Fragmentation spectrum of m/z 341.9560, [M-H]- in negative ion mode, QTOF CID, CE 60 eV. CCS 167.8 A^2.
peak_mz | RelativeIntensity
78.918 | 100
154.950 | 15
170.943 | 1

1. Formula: C11H10BrN3O3S
2. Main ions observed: 154.950 C6H4Br-; 78.918 Br-
3. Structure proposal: O=S(=O)(Nc1noc(C2CC2)n1)c1ccc(Br)cc1
